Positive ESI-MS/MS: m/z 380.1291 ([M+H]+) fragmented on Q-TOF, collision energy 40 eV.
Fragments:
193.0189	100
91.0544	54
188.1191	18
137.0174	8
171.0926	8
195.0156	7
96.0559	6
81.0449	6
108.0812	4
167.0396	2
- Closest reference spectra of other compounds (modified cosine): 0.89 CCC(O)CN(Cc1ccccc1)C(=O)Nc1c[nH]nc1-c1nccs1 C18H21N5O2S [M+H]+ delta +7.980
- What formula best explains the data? C18H17N7OS
- Annotated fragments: 193.0189 C7H5N4OS+; 188.1191 C11H14N3+; 91.0544 C7H7+
- Contained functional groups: urea, benzene ring, pyrazole, thiazole
- Deduced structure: [nH]1cc(NC(=O)N(Cc2ccccc2)Cc2cc[nH]n2)c(-c2nccs2)n1
